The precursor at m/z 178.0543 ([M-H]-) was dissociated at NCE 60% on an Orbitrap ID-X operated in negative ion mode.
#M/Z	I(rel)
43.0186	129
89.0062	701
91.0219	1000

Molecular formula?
C6H13NO3S
Fragmentation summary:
91.0219 C3H7OS-; 89.0062 C3H5OS-; 43.0186 C2H3O-
Which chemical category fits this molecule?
Carboxylic acids and derivatives / Amino acids, peptides, and analogues
Q: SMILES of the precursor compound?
C(N)(CSCCCO)C(=O)O
What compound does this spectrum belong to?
Fudosteine
